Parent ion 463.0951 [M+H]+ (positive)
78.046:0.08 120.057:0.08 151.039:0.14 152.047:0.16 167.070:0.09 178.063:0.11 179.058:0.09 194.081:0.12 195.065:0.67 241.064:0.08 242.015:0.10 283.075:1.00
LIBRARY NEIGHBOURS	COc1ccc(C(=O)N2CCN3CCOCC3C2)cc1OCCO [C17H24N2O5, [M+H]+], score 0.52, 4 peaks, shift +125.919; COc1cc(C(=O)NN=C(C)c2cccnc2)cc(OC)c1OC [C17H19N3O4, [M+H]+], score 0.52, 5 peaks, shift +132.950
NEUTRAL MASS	462.0877
CANDIDATE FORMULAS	C20H22F3O5PS (+0.1 ppm), C19H19ClN6O4S (+0.3 ppm), C14H24FN2O10PS (+1.1 ppm), C11H18Cl2F2N10O4 (+4.5 ppm), C27H20ClFO2S (+4.7 ppm); 208 CHNOPSFCl formulas within 5 ppm
FORMULA	C19H19ClN6O4S
FRAGMENTS	283.075 C12H15N2O4S+, 194.081 C10H12NO3+, 167.070 C9H11O3+, 151.039 C8H7O3+, 78.046 C6H6+
SMILES	COc1ccc(C=NNC(=O)CSc2nnnn2-c2ccc(Cl)cc2)c(OC)c1OC
INSTRUMENT	Orbitrap ID-X, MSn scans merged into one pseudo-MS2
COLLISION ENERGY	merged NCE 15/20/40/60
